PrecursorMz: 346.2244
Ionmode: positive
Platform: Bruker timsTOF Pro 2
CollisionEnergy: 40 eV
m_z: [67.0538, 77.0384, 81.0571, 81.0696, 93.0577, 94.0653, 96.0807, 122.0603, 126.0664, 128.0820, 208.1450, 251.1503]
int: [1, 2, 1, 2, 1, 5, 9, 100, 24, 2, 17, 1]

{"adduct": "[M+H]+", "formula": "C18H27N5O2", "smiles": "Cc1ccn(C)c1C(=O)NC1CCCCC1Cc1nn(C)c(=O)n1C"}
